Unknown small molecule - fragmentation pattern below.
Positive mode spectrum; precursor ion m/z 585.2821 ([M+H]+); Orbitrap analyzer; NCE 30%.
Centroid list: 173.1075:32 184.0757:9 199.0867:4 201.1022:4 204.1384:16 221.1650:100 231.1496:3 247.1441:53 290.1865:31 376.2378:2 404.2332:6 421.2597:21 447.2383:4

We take [M+H]+, so the intact neutral weighs 585.2821 - 1.0073 = 584.2748 Da.
At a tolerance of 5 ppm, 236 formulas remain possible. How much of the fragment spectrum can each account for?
C23H38FN10O5P 0.0 ppm, 100%
C32H36N6O5 +0.2 ppm, 100%
C31H42FN4O2PS -0.3 ppm, 100%
C30H38F2N6O2S +0.6 ppm, 100%
Parsimony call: C32H36N6O5 (+0.2 ppm, RDBE 18) beats C23H38FN10O5P, which covers the fragments equally but needs more heteroatom kinds.
Which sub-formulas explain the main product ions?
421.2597 C25H33N4O2+, loss of C7H4N2O3
404.2332 C25H30N3O2+, loss of C7H7N3O3
290.1865 C16H24N3O2+, loss of C16H13N3O3
247.1441 C14H19N2O2+, loss of C18H18N4O3
221.1650 C13H21N2O+, loss of C19H16N4O4
204.1384 C13H18NO+, loss of C19H19N5O4
201.1022 C12H13N2O+, loss of C20H24N4O4
184.0757 C12H10NO+, loss of C20H27N5O4
173.1075 C11H13N2+, loss of C21H24N4O5
Structural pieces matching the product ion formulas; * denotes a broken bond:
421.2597 *NC(C)(Cc1c[nH]c2ccccc12)C(=O)NCC1(c2ccc(OC)cn2)CCCCC1
404.2332 *C(C)(Cc1c[nH]c2ccccc12)C(=O)NCC1(c2ccc(OC)cn2)CCCCC1
290.1865 *NC(*)(C)C(=O)NCC1(c2ccc(OC)cn2)CCCCC1
247.1441 *C(=O)NCC1(c2ccc(OC)cn2)CCCCC1
Formula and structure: C32H36N6O5; COc1ccc(C2(CNC(=O)C(C)(Cc3c[nH]c4ccccc34)NC(=O)Nc3ccc([N+](=O)[O-])cc3)CCCCC2)nc1
Isomers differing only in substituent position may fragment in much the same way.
